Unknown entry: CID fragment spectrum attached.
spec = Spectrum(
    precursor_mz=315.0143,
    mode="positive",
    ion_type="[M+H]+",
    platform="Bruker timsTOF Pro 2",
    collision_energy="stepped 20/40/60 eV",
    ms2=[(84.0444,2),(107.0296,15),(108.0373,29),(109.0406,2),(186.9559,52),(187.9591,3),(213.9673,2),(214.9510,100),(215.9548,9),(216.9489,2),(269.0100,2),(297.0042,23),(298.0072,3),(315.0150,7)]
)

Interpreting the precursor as [M+H]+ gives M = 315.0143 - 1.0073, i.e. 314.0070 Da.
Allowing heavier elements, C12H12BrFN2O2 fits at +1.3 ppm (RDBE 7).
With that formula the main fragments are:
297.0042 C12H11BrFN2O+, loss of water (H2O)
214.9510 C8H5BrFO+, loss of C4H8N2O
186.9559 C7H5BrF+, loss of C5H8N2O2
108.0373 C7H5F+, loss of C5H8BrN2O2
107.0296 C7H4F+, loss of C5H9BrN2O2
Substructures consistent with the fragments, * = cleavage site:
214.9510 *C(=O)c1cc(F)cc(Br)c1C
186.9559 *c1cc(F)cc(Br)c1C
108.0373 *c1cc(F)cc(*)c1C
107.0296 *c1cc(F)cc(*)c1C
Solution: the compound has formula C12H12BrFN2O2 and SMILES Cc1c(Br)cc(F)cc1C(=O)NC1CCNC1=O.
